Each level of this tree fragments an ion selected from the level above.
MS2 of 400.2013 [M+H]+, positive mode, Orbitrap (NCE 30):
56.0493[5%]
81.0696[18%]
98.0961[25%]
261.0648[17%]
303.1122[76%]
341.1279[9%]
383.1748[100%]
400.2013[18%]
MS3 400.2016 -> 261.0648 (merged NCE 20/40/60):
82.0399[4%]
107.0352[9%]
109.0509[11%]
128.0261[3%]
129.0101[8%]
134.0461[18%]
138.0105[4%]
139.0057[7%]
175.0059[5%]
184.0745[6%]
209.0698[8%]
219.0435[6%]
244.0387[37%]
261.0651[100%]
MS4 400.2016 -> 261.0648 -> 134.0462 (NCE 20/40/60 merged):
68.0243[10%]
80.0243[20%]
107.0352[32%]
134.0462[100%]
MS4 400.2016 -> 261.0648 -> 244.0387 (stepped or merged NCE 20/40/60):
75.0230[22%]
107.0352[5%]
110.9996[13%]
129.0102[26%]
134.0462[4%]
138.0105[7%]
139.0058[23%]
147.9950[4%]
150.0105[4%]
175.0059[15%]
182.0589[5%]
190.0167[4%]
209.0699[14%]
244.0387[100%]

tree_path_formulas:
C20H27ClN7+ -(C9H17N)-> C11H10ClN6+ -(H3N)-> C11H7ClN5+
{"formula": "C20H26ClN7", "smiles": "CC(C)n1cnc2c(Nc3cccc(Cl)c3)nc(NC3CCCCC3N)nc21"}
